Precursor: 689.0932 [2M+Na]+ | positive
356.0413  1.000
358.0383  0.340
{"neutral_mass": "333.0516", "formula": "C15H12ClN3O4", "instrument": "Bruker timsTOF Pro 2", "collision_energy": "20/40/60 eV combined", "ccs": "241.9"}
